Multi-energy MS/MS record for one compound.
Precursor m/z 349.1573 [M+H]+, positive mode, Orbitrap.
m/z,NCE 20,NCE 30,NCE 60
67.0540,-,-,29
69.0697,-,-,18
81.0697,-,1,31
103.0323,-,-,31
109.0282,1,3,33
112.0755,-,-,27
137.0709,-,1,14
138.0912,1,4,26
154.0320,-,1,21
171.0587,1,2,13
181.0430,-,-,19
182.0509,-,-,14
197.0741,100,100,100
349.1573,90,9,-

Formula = C18H24N2O3S
Smiles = [nH]1c(SCCOc2ccc(OC(C)C)cc2)nc(=O)c(CC)c1C
